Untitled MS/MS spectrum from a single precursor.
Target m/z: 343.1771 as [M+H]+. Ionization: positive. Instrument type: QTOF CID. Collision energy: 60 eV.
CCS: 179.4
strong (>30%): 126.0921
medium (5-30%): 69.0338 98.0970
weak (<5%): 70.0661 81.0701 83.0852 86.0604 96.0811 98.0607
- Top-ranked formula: C18H22N4O3
- Structure, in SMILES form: CCC(C(=O)NCc1noc(-c2ccccc2C)n1)N1CCCC1=O
- Name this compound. N-{[5-(2-methylphenyl)-1,2,4-oxadiazol-3-yl]methyl}-2-(2-oxopyrrolidin-1-yl)butanamide
